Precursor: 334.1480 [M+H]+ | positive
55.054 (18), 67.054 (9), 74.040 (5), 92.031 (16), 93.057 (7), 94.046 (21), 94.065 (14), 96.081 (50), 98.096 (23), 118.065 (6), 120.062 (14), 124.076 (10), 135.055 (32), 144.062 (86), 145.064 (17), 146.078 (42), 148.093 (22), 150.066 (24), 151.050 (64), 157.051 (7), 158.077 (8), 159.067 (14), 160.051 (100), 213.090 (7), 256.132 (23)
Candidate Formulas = C13H26F3NOS2 (-0.2 ppm), C16H17F2N5O (+1.8 ppm), C18H23NO3S (+2.6 ppm), C10H19N7O6 (+3.1 ppm); 21 CHNOPSFCl formulas within 5 ppm
Formula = C16H17F2N5O
Fragments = 150.066 C7H8N3O+, 146.078 C7H10F2N+, 135.055 C7H7N2O+, 98.096 C6H12N+, 96.081 C6H10N+
Smiles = C1CN(CC(F)F)CCC1c1nc(-c2ccn3cncc3c2)no1
Instrument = Orbitrap ID-X
Collision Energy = NCE 60
